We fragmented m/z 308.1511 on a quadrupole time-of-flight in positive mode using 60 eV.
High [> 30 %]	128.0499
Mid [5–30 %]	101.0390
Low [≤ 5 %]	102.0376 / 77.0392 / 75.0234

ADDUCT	[M+H]+
FORMULA	C17H17N5O
FRAGMENTS	128.0499 C9H6N+; 77.0392 C6H5+
DIAGNOSTIC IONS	77.0392 = phenyl
SMILES	O=C(c1ccc2ccccc2n1)N1CCC(c2nnc[nH]2)CC1
NAME	2-[4-(4H-1,2,4-triazol-3-yl)piperidine-1-carbonyl]quinoline
